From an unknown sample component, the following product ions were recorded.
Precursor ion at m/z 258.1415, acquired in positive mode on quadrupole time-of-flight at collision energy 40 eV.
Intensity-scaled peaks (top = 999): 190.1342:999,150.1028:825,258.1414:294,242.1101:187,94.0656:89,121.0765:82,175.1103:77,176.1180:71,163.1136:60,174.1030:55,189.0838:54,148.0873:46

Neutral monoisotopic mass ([M+H]+): 258.1415 - 1.0073 = 257.1342 Da
9 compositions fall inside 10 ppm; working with C12H17F2N3O (+1.0 ppm; RDBE 5).
Which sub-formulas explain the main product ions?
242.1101 C11H14F2N3O+, loss of CH4
190.1342 C11H16N3+, loss of CH2F2O
176.1180 C10H14N3+, loss of C2H4F2O
174.1030 C10H12N3+, loss of C2H6F2O
150.1028 C8H12N3+, loss of C4H6F2O
148.0873 C8H10N3+, loss of C4H8F2O
121.0765 C7H9N2+, loss of C5H9F2NO
The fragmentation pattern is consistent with CC(C)c1nccc(N2CCC(OC(F)F)C2)n1, formula C12H17F2N3O.
